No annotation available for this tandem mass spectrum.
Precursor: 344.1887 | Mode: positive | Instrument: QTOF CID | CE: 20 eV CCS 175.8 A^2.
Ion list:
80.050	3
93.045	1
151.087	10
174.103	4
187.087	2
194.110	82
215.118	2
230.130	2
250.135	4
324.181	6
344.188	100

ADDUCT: [M+H]+
NEUTRAL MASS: 343.1808
PRECURSOR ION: C18H23FN5O+
FRAGMENTS: 324.181 C18H22N5O+; 250.135 C13H17FN3O+; 194.110 C10H13FN3+; 174.103 C10H12N3+; 151.087 C8H11N2O+
NEUTRAL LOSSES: FH (hydrogen fluoride) to 324.181
FORMULA: C18H22FN5O
GROUPS: amide, tertiary amine, pyridine, pyrrolidine, pyrimidine
SMILES: Cc1cccnc1C(=O)N(C)CC1CC(F)CN1Cc1cncnc1
